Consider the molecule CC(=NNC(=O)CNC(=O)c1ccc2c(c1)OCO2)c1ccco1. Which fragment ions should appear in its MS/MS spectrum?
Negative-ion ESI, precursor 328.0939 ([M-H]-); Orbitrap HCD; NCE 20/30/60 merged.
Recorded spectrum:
# Minor
108.021 / 120.021 / 121.029 [C7H5O2-] / 132.045 [C8H6NO-] / 148.039 [C8H6NO2-] / 160.040 [C9H6NO2-]
# Moderate
41.998 [CNO-] / 164.035 [C8H6NO3-] / 175.027 [C9H5NO3-] / 176.035 [C9H6NO3-] / 220.048 [C10H8N2O4-]
# Major
95.061 [C5H7N2-] / 123.056 [C6H7N2O-] / 204.030 [C10H6NO4-] / 328.094 [C16H14N3O5-]
